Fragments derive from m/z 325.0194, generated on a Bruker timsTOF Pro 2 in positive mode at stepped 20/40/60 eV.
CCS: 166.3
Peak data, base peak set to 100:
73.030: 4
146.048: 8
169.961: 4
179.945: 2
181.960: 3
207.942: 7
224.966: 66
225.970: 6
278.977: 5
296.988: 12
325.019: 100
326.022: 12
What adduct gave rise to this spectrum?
[M+H]+
Deduce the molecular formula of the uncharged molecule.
C13H13BrN2O3
Exercise: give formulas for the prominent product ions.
296.988 C11H10BrN2O3+, 278.977 C11H8BrN2O2+, 224.966 C8H6BrN2O+, 207.942 C8H3BrNO+, 146.048 C8H6N2O+, 73.030 C3H5O2+
What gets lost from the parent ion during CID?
C2H4 (ethylene) to 296.988, C2H6O (ethanol) to 278.977
Sum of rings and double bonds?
8
Structure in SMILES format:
CCOC(=O)CCn1cnc2cc(Br)ccc2c1=O
